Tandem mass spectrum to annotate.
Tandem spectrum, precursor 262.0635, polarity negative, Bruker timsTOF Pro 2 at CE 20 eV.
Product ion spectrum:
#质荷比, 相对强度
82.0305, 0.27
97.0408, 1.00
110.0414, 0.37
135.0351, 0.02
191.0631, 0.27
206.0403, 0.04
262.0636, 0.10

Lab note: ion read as [M-H]-, so M = 262.0635 + 1.0073 = 263.0708 Da.
Taking C12H10FN3O3 from the 29 candidates at 10 ppm (+0.6 ppm error, RDBE 9).
Annotated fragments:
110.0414 C6H5FN-, loss of C6H4N2O3
97.0408 C4H5N2O-, loss of C8H4FNO2
Portions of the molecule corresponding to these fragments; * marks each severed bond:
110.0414 *Nc1cccc(F)c1
97.0408 *Nc1nocc1C
All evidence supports C12H10FN3O3 with the connectivity Cc1conc1NC(=O)C(=O)Nc1cccc(F)c1.
